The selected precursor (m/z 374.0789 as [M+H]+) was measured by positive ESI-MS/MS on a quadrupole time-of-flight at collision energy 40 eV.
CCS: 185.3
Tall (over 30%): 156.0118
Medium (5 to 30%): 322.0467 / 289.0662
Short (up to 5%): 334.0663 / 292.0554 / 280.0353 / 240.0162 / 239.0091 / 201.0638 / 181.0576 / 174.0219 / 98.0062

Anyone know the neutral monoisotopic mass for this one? 373.0708. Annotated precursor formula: C15H15F3N3O3S+. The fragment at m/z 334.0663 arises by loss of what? F2H2. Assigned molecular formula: C15H14F3N3O3S. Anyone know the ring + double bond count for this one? 9. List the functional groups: amide; methoxy; benzene ring; thiazole; trifluoromethyl. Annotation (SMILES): COCc1nc(C(=O)Nc2ccc(NC(C)=O)cc2C(F)(F)F)cs1.
